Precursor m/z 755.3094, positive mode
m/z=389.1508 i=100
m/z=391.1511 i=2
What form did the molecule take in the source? [2M+Na]+
Molecular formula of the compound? C18H26N2O4S
Fragment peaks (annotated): 389.1508 C18H26N2NaO4S+
Instrument: Bruker timsTOF Pro 2
CE: 20 eV
Collision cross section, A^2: 268.9
